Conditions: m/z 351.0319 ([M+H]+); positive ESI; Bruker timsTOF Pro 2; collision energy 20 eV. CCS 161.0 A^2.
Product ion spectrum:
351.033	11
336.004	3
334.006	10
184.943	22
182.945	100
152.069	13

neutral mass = 350.0242
neutral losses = H3N (ammonia) to 334.006
formula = C13H14BrF3N2O
groups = amide, primary amine, benzene ring, piperidine, trifluoromethyl, aryl bromide
name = 1-(2-bromobenzoyl)-6-(trifluoromethyl)piperidin-3-amine
smiles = FC(F)(F)C1CCC(N)CN1C(=O)c1ccccc1Br
